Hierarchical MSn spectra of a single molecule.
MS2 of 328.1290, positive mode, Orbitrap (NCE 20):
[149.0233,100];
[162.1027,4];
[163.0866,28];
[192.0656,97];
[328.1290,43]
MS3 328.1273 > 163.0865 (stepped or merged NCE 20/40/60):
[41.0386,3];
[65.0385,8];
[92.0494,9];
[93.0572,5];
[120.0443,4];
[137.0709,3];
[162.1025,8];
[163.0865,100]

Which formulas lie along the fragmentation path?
C17H18N3O4+ -(C8H7NO3)-> C9H11N2O+
- Determine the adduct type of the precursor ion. [M+H]+
- What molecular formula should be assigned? C17H17N3O4
- Propose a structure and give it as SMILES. O=C(NCCn1nc(C2CC2)ccc1=O)c1ccc2c(c1)OCO2
